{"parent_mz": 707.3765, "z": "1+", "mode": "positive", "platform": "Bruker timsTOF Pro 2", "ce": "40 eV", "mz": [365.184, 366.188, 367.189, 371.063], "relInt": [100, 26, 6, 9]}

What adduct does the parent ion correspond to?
[2M+Na]+
Write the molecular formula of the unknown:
C20H26N2O3
